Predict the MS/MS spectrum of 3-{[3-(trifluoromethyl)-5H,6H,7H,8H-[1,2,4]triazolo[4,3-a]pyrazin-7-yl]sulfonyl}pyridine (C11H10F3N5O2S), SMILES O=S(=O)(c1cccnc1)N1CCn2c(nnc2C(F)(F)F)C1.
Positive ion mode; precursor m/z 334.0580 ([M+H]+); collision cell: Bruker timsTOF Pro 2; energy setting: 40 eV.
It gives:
# MAJOR
191.055 [C6H6F3N4+]
# MODERATE
78.034 [C5H4N+] 118.021 [C3H2F2N3+] 138.028 [C3H3F3N3+] 150.028 [C4H3F3N3+] 151.035 164.042 165.051
# MINOR
144.011 [C5H6NO2S+] 144.037 [C5H4F2N3+] 177.039 [C5H4F3N4+]
